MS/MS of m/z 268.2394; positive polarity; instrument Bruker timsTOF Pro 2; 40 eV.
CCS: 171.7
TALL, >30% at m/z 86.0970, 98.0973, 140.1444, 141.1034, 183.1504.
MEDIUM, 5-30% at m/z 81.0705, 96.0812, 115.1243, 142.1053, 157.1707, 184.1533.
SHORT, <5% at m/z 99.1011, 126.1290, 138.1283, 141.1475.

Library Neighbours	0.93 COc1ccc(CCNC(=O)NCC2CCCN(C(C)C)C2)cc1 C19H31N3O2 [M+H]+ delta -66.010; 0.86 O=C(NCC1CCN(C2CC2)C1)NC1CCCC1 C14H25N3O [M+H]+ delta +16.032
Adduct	[M+H]+
Formula	C15H29N3O
Fragments	183.1504 C10H19N2O+, 141.1034 C7H13N2O+, 140.1444 C9H18N+
Smiles	C1(CNC(=O)NC(C)C2CC2)CCCN(C(C)C)C1
Name	3-(1-cyclopropylethyl)-1-{[1-(propan-2-yl)piperidin-3-yl]methyl}urea
